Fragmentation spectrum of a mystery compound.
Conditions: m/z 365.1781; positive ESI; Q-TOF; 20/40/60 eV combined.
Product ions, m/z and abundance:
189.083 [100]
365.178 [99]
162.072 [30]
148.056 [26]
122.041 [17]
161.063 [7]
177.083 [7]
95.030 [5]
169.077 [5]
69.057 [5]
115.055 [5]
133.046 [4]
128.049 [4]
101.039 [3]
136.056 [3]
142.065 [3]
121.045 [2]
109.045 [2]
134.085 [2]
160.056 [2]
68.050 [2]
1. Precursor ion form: [M+H]+
2. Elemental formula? C21H21FN4O
3. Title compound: 7-({[1-(2-fluorophenyl)-3-methyl-1H-pyrazol-4-yl]methyl}amino)-2,3,4,5-tetrahydro-1H-1-benzazepin-2-one
4. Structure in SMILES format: c1(CNc2ccc3c(c2)CCCC(=O)N3)cn(-c2ccccc2F)nc1C
